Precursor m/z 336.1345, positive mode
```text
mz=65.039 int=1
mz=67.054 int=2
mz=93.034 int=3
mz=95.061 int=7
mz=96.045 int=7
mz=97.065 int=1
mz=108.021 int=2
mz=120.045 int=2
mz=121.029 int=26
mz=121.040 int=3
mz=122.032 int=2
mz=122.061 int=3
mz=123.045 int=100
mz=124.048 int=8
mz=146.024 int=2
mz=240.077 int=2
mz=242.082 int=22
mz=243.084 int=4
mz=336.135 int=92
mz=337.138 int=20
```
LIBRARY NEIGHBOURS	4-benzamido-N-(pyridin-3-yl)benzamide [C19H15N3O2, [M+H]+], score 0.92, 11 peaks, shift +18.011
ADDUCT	[M+H]+
FORMULA	C19H17N3O3
GROUPS	amide; benzene ring; pyridine; furan
SMILES	CCc1ccc(C(=O)Nc2ccc(C(=O)Nc3cccnc3)cc2)o1
INSTRUMENT	Bruker timsTOF Pro 2
COLLISION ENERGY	20/40/60 eV combined
CCS	196.0
